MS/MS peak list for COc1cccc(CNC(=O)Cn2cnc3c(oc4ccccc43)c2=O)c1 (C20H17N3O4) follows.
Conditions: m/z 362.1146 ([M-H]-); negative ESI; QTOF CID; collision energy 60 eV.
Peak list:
65.9989 : 7, 95.0253 : 9, 117.0347 : 57 <C8H5O->, 118.0300 : 20 <C7H4NO->, 142.0288 : 6 <C9H4NO->
144.0457 : 3 <C9H6NO->, 171.0559 : 38 <C10H7N2O->, 185.0359 : 100 <C10H5N2O2->
